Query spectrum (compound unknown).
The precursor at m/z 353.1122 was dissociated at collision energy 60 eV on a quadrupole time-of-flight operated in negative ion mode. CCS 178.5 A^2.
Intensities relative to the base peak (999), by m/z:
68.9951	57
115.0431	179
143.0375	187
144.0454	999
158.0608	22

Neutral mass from [M-H]-: 353.1122 + 1.0073 = 354.1195 Da.
93 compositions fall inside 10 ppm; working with C17H17F3N2O3 (+1.0 ppm; RDBE 9).
Candidate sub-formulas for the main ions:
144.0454 C9H6NO-, loss of C8H10F3NO2
143.0375 C9H5NO-, loss of C8H11F3NO2
115.0431 C8H5N-, loss of C9H11F3NO3
68.9951 CF3-, loss of C16H16N2O3
Likely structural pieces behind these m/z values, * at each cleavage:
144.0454 *c1cc2ccccc2c(=O)[nH]1
143.0375 *c1cc2ccccc2c(=O)[nH]1
68.9951 *C(F)(F)F
Annotated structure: 3-[2,2-dimethyl-6-(trifluoromethyl)morpholine-4-carbonyl]-1,2-dihydroisoquinolin-1-one (C17H17F3N2O3), CC1(C)CN(C(=O)c2cc3ccccc3c(=O)[nH]2)CC(C(F)(F)F)O1
